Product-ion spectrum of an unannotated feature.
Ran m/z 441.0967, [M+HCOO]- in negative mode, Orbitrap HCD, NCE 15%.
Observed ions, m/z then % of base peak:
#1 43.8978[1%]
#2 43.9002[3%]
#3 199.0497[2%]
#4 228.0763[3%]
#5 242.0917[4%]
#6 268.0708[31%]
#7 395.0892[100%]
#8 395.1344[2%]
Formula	C20H17ClN4O3
Smiles	C1CC1NC(=O)c1ccc2c(c1)ncc(=O)n2CC(=O)Nc1ccc(Cl)cc1
